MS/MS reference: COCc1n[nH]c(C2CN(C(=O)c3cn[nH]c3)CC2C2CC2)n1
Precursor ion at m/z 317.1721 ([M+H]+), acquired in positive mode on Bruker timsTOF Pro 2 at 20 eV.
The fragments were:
95.0245	5	C4H3N2O+
163.1237	13
191.1298	5	C10H15N4+
217.1090	2	C11H13N4O+
223.1560	93	C11H19N4O+
249.1356	4	C12H17N4O2+
285.1467	18	C14H17N6O+
317.1727	100	C15H21N6O2+
